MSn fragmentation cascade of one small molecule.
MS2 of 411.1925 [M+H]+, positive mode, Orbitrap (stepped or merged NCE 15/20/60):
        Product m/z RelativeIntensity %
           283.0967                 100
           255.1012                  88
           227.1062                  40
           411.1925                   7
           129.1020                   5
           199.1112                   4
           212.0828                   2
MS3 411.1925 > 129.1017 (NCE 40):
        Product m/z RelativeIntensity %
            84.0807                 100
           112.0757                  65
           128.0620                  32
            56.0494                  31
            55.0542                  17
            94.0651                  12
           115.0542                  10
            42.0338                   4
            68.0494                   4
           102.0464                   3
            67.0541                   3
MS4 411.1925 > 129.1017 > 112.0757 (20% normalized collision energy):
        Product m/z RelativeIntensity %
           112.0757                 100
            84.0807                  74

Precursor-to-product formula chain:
C23H27N2O5+ -(C17H14O4)-> C6H13N2O+ -(H3N)-> C6H10NO+
Question: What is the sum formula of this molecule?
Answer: C23H26N2O5
Question: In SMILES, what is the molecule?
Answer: Cc1oc2c(C)c3oc(=O)c(CC(=O)N4CCC(C(N)=O)CC4)c(C)c3cc2c1C
Question: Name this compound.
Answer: 1-[(2,3,5,9-tetramethyl-7-oxo-7H-furo[3,2-g]chromen-6-yl)acetyl]piperidine-4-carboxamide
